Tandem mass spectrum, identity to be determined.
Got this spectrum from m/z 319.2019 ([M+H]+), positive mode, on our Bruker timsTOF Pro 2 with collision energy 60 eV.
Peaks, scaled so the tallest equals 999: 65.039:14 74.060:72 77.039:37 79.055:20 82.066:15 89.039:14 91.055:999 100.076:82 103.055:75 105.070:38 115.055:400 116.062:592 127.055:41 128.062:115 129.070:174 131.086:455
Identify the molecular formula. C18H26N2O3
Assigned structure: CCOCC1CN(C(=O)NCc2ccc(C3CC3)cc2)CCO1
